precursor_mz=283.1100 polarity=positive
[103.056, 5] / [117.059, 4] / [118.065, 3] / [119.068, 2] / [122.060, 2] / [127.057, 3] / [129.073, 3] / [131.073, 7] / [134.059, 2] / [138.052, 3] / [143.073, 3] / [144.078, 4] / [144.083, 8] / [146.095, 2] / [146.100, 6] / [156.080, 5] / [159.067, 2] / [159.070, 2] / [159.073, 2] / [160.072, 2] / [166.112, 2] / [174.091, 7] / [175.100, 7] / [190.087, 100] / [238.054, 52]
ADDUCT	[M+H]+
FORMULA	C13H18N2O3S
SMILES	c1(S(=O)(=O)N(C)C)ccc(NCC#CC)cc1OC
INSTRUMENT	Bruker timsTOF Pro 2
COLLISION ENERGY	20 eV
CCS	164.7
